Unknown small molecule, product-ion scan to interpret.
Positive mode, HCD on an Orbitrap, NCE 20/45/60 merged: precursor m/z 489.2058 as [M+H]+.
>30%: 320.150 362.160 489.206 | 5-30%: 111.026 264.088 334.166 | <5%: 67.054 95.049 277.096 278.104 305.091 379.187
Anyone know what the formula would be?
C26H28N6O2S
Write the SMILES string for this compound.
CCCCOc1ccc(-c2cc3c4nnc(CCC(=O)NCCc5cccs5)n4ccn3n2)cc1
